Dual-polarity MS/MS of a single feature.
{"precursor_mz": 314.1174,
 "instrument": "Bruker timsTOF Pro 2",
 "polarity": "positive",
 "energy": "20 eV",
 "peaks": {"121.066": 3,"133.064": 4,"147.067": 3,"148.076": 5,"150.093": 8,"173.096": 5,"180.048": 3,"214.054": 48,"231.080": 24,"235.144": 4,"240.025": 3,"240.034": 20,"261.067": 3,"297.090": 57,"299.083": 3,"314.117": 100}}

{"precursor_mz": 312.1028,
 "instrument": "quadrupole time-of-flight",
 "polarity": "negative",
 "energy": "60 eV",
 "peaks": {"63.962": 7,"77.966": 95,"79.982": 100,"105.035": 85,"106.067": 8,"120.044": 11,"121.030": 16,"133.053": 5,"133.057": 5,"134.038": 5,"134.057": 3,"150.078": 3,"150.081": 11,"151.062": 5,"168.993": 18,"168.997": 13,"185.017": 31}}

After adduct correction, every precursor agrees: 313.1101 from 314.1174 as [M+H]+, 313.1101 from 312.1028 as [M-H]-.
formula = C13H19N3O4S
fragments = from the [M+H]+ precursor, 297.090 C13H17N2O4S+, 240.034 C10H10NO4S+, 231.080 C9H15N2O3S+, 214.054 C9H12NO3S+, 150.093 C9H12NO+
name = 1-[2-(4-methoxy-3-sulfamoylphenyl)ethyl]-3-(prop-2-en-1-yl)urea
smiles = NS(=O)(=O)c1cc(CCNC(=O)NCC=C)ccc1OC
